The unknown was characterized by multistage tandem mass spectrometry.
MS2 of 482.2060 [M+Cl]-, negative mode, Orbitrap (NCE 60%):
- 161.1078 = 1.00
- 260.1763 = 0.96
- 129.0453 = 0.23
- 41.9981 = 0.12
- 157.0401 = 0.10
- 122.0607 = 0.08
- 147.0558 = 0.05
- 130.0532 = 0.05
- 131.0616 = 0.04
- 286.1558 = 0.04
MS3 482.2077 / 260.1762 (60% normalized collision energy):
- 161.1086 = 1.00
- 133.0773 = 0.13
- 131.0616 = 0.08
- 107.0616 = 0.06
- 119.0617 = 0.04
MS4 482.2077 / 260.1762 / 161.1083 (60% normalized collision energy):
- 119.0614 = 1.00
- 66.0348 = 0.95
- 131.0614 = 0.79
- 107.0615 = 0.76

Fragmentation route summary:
C24H29ClN7O2-, minus C9H7ClN4O gives C15H22N3O-, minus C5H9NO gives C10H13N2-
- Deduce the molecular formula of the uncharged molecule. C24H29N7O2
- Output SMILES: CCCC(NC(=O)Cc1ccc(-n2cnnn2)cc1)C(=O)Nc1cccc(N2CCCC2)c1
